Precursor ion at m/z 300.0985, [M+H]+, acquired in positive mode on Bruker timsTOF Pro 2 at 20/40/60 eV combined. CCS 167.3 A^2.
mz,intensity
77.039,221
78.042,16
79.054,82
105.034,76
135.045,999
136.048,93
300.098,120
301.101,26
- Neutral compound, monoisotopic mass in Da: 299.0906
- Composition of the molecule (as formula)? C15H13N3O4
- Which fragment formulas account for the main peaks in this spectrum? 135.045 C8H7O2+; 105.034 C7H5O+; 79.054 C6H7+; 77.039 C6H5+
- Are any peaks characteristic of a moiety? 77.039 = phenyl
- Groups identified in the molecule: benzene ring, furan
- Give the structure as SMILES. Cc1occc1-c1nnc(NCc2cccc3c2OCO3)o1
